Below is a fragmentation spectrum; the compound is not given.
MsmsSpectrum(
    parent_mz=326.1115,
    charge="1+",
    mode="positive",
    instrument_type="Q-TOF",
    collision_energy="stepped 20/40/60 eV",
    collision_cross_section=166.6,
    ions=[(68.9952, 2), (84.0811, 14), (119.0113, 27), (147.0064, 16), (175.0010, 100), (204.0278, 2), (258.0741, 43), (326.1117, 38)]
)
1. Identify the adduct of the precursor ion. [M+H]+
2. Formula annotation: C15H14F3N3O2
3. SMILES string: O=C(c1cc(F)c(F)c(O)c1F)N1CCCC(n2cccn2)C1
